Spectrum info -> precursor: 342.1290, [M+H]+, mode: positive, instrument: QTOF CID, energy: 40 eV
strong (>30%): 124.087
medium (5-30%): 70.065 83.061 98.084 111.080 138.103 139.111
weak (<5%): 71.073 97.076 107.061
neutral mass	341.1209
precursor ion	C15H21FN3O3S+
fragments	138.103 C7H12N3+; 124.087 C6H10N3+; 97.076 C5H9N2+
formula	C15H20FN3O3S
rdbe	7
groups	methoxy, aniline nitrogen, sulfonamide, benzene ring, pyrazole, aryl fluoride
smiles	c1cc(S(=O)(=O)Nc2c(C)nn(CC)c2C)c(C)c(F)c1OC
name	N-(1-ethyl-3,5-dimethyl-1H-pyrazol-4-yl)-3-fluoro-4-methoxy-2-methylbenzene-1-sulfonamide
